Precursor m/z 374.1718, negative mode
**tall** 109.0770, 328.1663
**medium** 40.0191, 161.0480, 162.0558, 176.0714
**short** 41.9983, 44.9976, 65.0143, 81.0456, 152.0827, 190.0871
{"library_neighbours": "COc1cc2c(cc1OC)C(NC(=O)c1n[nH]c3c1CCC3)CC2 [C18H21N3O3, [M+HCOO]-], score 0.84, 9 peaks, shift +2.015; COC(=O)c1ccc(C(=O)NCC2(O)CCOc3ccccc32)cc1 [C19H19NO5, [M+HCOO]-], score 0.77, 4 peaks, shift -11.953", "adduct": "[M+HCOO]-", "formula": "C18H23N3O3", "fragments": "328.1663 C18H22N3O3-, 176.0714 C10H10NO2-, 161.0480 C9H7NO2-, 109.0770 C6H9N2-, 40.0191 C2H2N-", "neutral_losses": "CH2O2 (formic acid from the adduct) to 328.1663", "groups": "amide; methoxy; benzene ring; pyrazole", "smiles": "COc1cc2c(cc1OC)C(NC(=O)c1cc(C(C)C)[nH]n1)CC2", "instrument": "Orbitrap ID-X, MSn scans merged into one pseudo-MS2", "collision_energy": "NCE 15/20/40/60 merged"}
